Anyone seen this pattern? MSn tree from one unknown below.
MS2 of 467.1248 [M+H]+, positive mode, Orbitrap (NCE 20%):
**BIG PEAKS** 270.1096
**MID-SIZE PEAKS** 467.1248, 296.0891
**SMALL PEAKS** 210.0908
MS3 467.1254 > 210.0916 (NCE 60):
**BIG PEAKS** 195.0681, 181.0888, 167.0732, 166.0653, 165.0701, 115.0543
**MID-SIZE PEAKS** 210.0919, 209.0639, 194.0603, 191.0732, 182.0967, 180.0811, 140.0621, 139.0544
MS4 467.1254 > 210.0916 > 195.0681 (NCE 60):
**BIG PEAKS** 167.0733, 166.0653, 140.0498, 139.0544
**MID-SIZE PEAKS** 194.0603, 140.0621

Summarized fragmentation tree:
C22H22F3N2O4S+ -(C8H10F3NO3S)-> C14H12NO+ -(CH3)-> C13H9NO+
formula	C22H21F3N2O4S
smiles	Cc1c(C(=O)Nc2ccc(S(C)(=O)=O)cc2)cn(CCO)c1-c1ccccc1C(F)(F)F
name	Esaxerenone
